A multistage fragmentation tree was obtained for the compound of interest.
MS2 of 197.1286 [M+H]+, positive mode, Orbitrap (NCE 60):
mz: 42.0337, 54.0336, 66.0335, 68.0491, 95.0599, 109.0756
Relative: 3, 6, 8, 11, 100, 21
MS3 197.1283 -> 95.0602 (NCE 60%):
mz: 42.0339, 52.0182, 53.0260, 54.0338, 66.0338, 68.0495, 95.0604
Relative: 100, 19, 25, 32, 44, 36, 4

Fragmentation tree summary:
C10H17N2O2+ -(C5H10O2)-> C5H7N2+
{"formula": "C10H16N2O2", "smiles": "CC(C)(C)Cc1cn[nH]c1CC(=O)O"}
